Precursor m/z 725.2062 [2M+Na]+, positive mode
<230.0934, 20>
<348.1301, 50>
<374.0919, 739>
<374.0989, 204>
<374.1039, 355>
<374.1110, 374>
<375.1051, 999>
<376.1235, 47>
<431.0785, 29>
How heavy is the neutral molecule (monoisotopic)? 351.1082. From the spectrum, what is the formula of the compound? C18H16F3NO3. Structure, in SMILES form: O=C(Cc1ccc(O)cc1)NC1(c2cccc(OC(F)(F)F)c2)CC1. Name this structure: 2-(4-hydroxyphenyl)-N-{1-[3-(trifluoromethoxy)phenyl]cyclopropyl}acetamide. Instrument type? Bruker timsTOF Pro 2. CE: 40 eV. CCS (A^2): 247.0.
